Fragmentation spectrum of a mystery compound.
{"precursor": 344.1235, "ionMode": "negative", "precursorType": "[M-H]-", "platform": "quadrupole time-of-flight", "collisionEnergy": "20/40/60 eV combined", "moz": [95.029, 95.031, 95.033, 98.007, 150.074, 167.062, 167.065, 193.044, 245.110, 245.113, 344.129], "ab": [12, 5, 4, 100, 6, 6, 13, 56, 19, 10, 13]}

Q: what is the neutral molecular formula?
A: C18H20FN3OS
Q: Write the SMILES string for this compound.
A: Cc1csc(C(NC(=O)NC2(c3cccc(F)c3)CC2)C2CC2)n1
Q: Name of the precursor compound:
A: 1-[cyclopropyl(4-methyl-1,3-thiazol-2-yl)methyl]-3-[1-(3-fluorophenyl)cyclopropyl]urea
